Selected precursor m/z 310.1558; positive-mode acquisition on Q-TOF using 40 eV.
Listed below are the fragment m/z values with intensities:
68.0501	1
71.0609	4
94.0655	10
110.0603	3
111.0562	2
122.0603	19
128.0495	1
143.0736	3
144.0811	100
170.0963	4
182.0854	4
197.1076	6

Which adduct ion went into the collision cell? [M+H]+. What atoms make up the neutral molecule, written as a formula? C18H19N3O2. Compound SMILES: Cn1cc(CC(=O)NCc2cnc(C3CC3)o2)c2ccccc21. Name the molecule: N-[(2-cyclopropyl-1,3-oxazol-5-yl)methyl]-2-(1-methyl-1H-indol-3-yl)acetamide.
